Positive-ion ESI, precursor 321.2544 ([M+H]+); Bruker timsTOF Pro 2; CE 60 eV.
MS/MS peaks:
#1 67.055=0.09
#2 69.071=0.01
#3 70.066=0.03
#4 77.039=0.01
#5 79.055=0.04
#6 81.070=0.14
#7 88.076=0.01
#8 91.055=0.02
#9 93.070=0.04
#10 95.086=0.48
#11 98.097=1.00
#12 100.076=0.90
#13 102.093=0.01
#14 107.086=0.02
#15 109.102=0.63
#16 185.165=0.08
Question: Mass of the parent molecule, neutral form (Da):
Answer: 320.2464
Question: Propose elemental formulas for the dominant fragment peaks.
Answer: 109.102 C8H13+, 100.076 C5H10NO+, 98.097 C6H12N+
Question: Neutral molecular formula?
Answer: C19H32N2O2
Question: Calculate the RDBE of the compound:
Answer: 5
Question: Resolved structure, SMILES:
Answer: O=C(CC1CC2CCC1C2)N1CCCC(CN2CCOCC2)C1
